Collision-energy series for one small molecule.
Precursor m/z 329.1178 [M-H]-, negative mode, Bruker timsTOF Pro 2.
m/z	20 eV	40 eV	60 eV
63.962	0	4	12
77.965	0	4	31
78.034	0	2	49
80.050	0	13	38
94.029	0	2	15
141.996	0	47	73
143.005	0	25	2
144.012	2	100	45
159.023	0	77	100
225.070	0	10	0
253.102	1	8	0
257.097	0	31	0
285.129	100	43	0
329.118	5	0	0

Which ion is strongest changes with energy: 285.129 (C13H21N2O3S-) at the low end, 159.023 (C5H7N2O2S-) at the high end.
Q: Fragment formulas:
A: 285.129 C13H21N2O3S-, 257.097 C11H17N2O3S-, 225.070 C10H13N2O2S-, 159.023 C5H7N2O2S-, 144.012 C5H6NO2S-, 143.005 C5H5NO2S-, 141.996 C5H4NO2S-, 94.029 C5H4NO-
Q: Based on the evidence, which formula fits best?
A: C14H22N2O5S
Q: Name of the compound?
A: 4-({2-[1-(methoxymethyl)cyclobutyl]ethyl}sulfamoyl)-1-methyl-1H-pyrrole-2-carboxylic acid
Q: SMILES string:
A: O=S(=O)(NCCC1(COC)CCC1)c1cc(C(=O)O)n(C)c1
